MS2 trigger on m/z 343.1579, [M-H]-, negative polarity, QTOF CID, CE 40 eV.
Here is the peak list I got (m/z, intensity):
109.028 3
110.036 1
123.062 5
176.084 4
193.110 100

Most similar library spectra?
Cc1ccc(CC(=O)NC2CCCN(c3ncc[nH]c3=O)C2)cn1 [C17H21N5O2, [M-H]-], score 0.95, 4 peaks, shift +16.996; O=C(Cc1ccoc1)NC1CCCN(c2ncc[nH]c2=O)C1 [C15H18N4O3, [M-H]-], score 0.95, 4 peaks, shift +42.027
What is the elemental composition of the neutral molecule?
C18H21FN4O2
Structure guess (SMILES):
Cc1ccc(F)c(CC(=O)NC2CCCN(c3ncc[nH]c3=O)C2)c1
